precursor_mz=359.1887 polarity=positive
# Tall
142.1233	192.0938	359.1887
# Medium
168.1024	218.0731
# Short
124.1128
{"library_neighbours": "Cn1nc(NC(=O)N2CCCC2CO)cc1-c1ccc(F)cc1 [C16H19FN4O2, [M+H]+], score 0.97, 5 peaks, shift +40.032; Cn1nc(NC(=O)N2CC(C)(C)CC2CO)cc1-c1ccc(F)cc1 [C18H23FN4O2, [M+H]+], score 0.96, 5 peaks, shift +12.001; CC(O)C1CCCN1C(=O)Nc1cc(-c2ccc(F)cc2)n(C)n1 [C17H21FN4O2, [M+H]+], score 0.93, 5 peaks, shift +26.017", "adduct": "[M+H]+", "neutral_mass": "358.1805", "formula": "C19H23FN4O2", "rdbe": "10", "groups": "alcohol; urea; benzene ring; pyrrolidine; pyrazole; aryl fluoride", "smiles": "Cn1nc(NC(=O)N2CC3(CCC3)CC2CO)cc1-c1ccc(F)cc1", "instrument": "Bruker timsTOF Pro 2", "collision_energy": "20 eV", "ccs": "189.8"}
